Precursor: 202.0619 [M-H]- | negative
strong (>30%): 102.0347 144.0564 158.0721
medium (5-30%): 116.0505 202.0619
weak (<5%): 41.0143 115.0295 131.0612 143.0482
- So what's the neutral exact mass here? 203.0695
- What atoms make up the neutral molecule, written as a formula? C10H9N3O2
- Parent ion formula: C10H8N3O2-
- Assign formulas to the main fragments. 158.0721 C9H8N3-, 144.0564 C8H6N3-, 143.0482 C8H5N3-
- Losses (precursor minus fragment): CO2 (carbon dioxide) to 158.0721
- Identify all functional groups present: carboxylic acid, benzene ring
- Please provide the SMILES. Cn1ncnc1-c1ccc(C(=O)O)cc1
- Which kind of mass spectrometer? Orbitrap ID-X, MSn scans merged into one pseudo-MS2
- Which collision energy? NCE 20/30/40/60 merged
